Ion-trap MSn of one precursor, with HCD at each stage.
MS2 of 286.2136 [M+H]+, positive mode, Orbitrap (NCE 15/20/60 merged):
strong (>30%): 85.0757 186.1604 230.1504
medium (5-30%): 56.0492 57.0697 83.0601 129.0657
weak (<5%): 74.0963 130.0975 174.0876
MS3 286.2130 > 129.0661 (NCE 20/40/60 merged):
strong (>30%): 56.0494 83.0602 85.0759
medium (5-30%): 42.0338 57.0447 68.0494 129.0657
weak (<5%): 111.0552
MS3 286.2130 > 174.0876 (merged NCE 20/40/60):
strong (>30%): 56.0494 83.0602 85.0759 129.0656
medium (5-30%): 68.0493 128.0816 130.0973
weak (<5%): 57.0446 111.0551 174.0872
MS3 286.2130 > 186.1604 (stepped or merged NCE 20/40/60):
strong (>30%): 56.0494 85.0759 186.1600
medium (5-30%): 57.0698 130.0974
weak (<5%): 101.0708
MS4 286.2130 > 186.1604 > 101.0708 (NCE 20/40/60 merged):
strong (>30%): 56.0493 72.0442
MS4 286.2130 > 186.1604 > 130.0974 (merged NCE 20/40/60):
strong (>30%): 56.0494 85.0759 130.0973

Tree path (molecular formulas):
C14H28N3O3+ -(C9H19NO)-> C5H9N2O2+
C14H28N3O3+ -(C8H16)-> C6H12N3O3+
C14H28N3O3+ -(C5H8O2)-> C9H20N3O+ -(C5H11N)-> C4H9N2O+
C14H28N3O3+ -(C5H8O2)-> C9H20N3O+ -(C4H8)-> C5H12N3O+
Formula	C14H27N3O3
Smiles	CC(C)(C)NC(=O)C1CN(C(=O)OC(C)(C)C)CCN1
